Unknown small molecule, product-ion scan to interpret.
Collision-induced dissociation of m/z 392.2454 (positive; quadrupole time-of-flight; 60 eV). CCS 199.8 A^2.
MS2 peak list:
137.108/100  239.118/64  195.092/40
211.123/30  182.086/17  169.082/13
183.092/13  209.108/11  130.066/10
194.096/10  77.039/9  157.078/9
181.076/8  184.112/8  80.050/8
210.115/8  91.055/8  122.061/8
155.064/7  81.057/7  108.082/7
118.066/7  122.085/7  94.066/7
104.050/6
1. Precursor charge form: [M+H]+
2. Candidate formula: C23H29N5O
3. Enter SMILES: Cc1nn(C)c(C)c1CCNC(=O)c1nn(-c2ccccc2)c2c1CCCCC2
